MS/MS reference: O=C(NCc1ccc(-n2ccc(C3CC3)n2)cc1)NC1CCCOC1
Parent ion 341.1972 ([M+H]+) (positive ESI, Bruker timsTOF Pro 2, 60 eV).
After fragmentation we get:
89.0391   22 C7H5+
91.0544   23 C7H7+
103.0545   24
115.0546   22
117.0577   25 C8H7N+
128.0604   40
129.0637   29
130.0656   100
143.0743   34
154.0677   24
156.0741   31
157.0775   72 C10H9N2+
169.0837   72
170.0924   51
181.0782   24 C12H9N2+
182.0843   33 C12H10N2+
183.0915   36 C12H11N2+
197.1076   64 C13H13N2+
212.0824   33 C12H10N3O+
